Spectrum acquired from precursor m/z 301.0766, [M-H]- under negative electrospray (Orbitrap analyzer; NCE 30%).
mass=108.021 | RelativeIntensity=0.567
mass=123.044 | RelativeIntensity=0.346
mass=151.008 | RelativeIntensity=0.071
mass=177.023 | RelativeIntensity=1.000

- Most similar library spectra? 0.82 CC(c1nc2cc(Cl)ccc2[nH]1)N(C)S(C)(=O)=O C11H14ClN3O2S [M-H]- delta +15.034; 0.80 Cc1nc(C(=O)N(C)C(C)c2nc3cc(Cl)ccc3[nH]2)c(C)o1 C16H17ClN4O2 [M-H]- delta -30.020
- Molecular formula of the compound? C14H14N4O2S
- Which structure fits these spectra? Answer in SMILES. COc1ccc(OCCSc2ncnc3nc[nH]c23)cc1
